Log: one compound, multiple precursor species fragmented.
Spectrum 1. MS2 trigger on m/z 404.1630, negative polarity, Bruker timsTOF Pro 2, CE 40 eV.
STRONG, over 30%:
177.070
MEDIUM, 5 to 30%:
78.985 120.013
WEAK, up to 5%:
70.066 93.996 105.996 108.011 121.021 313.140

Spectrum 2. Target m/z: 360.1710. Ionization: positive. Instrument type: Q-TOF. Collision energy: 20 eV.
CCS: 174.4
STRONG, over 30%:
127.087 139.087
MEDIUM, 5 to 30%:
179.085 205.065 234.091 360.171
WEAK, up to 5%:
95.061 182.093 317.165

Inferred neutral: 359.1648 from 404.1630 as [M+HCOO]-, 359.1637 from 360.1710 as [M+H]+
{"formula": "C14H25N5O4S", "fragments": "from the [M+HCOO]- precursor, 177.070 C6H13N2O2S-; 120.013 C3H6NO2S-; 105.996 C2H4NO2S-; 93.996 CH4NO2S-; 78.985 CH3O2S-", "smiles": "COCCn1cc(CNC(=O)N2CCCN(S(C)(=O)=O)CC2)cn1"}
